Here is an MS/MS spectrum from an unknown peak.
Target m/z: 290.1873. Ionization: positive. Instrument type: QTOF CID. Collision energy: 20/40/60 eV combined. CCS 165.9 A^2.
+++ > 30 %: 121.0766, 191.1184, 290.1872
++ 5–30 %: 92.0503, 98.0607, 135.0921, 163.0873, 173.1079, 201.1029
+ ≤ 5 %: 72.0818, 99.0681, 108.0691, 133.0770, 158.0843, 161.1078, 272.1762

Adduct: [M+H]+
Fragments: 201.1029 C12H13N2O+, 191.1184 C11H15N2O+, 173.1079 C11H13N2+, 163.0873 C9H11N2O+, 135.0921 C8H11N2+, 121.0766 C7H9N2+, 98.0607 C5H8NO+, 92.0503 C6H6N+
Formula: C16H23N3O2
Smiles: Cc1cccc(N2CCCC(O)(C(=O)N3CCCC3)C2)n1
